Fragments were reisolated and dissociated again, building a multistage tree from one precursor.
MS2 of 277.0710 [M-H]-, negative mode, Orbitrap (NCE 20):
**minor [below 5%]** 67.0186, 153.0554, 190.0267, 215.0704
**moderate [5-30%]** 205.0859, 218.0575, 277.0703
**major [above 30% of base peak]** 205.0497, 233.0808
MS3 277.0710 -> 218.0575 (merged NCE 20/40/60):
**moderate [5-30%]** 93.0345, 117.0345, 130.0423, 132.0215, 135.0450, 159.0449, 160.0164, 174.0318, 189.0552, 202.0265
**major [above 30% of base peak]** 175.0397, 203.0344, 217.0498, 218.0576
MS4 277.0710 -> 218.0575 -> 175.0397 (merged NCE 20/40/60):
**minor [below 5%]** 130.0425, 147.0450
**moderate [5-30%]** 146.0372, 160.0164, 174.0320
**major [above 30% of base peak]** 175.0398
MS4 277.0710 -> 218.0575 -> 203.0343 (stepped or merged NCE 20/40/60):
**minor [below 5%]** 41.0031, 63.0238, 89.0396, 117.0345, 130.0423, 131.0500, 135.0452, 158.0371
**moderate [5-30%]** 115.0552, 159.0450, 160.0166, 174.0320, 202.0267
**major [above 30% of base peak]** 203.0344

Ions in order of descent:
C14H13O6- -(C2H3O2)-> C12H10O4- -(C2H3O)-> C10H7O3-
C14H13O6- -(C2H3O2)-> C12H10O4- -(CH3)-> C11H7O4-
Proposed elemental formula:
C14H14O6
Putative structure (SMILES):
COc1cc(OC)c2c(=O)cc(CCC(=O)O)oc2c1
